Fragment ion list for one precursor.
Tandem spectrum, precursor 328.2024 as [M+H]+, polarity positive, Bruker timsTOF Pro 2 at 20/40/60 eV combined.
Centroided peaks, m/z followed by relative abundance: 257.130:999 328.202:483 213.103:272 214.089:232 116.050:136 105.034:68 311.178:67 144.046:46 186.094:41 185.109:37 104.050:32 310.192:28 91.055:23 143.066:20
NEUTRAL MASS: 327.1947
FRAGMENTS: 257.130 C15H17N2O2+; 214.089 C13H12NO2+; 213.103 C13H13N2O+
FORMULA: C19H25N3O2
SMILES: CC(C)c1oc(-c2ccccc2)nc1C(=O)N1CCNC(C)(C)C1
